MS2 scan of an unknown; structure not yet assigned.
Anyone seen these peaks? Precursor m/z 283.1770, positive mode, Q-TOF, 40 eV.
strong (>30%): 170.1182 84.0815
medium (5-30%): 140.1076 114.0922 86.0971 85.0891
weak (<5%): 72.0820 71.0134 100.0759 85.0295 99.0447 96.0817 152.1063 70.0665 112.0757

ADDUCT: [M+H]+
NEUTRAL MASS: 282.1692
PRECURSOR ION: C13H23N4O3+
FORMULA: C13H22N4O3
RDBE: 5
GROUPS: tertiary amine; morpholine
SMILES: CC1CN(Cc2nc(N(C)C)no2)CC2(CCOC2)O1
NAME: N,N-dimethyl-5-({7-methyl-2,6-dioxa-9-azaspiro[4.5]decan-9-yl}methyl)-1,2,4-oxadiazol-3-amine
